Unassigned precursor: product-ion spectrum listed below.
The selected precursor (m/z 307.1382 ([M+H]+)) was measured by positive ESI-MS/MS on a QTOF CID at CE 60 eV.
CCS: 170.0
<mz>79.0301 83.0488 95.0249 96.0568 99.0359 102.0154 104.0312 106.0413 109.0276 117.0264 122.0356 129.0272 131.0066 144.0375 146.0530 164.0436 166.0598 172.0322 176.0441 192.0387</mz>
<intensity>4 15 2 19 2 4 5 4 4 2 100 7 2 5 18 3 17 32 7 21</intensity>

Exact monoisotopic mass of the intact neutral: 306.1304
Ion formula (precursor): C12H18F3N4O2+
Fragmentation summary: 192.0387 C6H5F3N3O+; 176.0441 C6H5F3N3+; 172.0322 C6H4F2N3O+; 166.0598 C5H7F3N3+; 164.0436 C5H5F3N3+; 109.0276 C6H5O2+; 83.0488 C5H7O+
What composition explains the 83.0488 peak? C5H7O+
Seeing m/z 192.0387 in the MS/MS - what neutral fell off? C6H13NO
Which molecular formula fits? C12H17F3N4O2
Compute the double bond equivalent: 5
Functional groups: amide; pyrazole; trifluoromethyl
Compound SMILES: CCN(C(=O)C(=O)Nc1ccn(CC(F)(F)F)n1)C(C)C
